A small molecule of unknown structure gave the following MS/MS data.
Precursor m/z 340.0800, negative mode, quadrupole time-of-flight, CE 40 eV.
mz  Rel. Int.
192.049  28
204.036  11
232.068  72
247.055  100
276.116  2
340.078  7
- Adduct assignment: [M-H]-
- So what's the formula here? C14H19N3O3S2
- Structure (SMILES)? c1(CS(=O)(=O)N(C)C)nc2sc3c(c2c(=O)[nH]1)CCCCC3
